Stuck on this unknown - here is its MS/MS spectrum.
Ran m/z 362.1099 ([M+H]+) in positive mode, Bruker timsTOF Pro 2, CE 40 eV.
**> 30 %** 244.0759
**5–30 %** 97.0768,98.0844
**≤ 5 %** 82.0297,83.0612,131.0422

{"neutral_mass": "361.1020", "precursor_ion": "C13H18F2N5O3S+", "formula": "C13H17F2N5O3S", "rdbe": "7", "name": "1-{[1-(difluoromethyl)-1H-imidazol-2-yl]methyl}-4-[(1,2-oxazol-3-yl)methanesulfonyl]piperazine", "smiles": "S(=O)(=O)(Cc1ccon1)N1CCN(Cc2nccn2C(F)F)CC1"}
